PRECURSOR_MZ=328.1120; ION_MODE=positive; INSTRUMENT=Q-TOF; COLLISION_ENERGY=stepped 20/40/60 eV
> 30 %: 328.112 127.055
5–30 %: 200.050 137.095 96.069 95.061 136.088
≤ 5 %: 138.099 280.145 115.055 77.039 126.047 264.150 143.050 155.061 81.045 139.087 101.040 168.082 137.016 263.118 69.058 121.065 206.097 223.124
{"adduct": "[M+H]+", "formula": "C17H17N3O2S", "diagnostic_ions": "77.039 = phenyl", "name": "N-(6-ethyl-2-methylpyrimidin-4-yl)naphthalene-1-sulfonamide", "smiles": "CCc1cc(NS(=O)(=O)c2cccc3ccccc23)nc(C)n1"}
